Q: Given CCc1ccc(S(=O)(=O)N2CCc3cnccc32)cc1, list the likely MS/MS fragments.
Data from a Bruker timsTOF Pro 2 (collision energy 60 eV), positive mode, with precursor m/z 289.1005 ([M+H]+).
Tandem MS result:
> m/z=119.0610 abundance=100
> m/z=93.0578 abundance=63
> m/z=92.0501 abundance=17
CCS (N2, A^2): 167.0
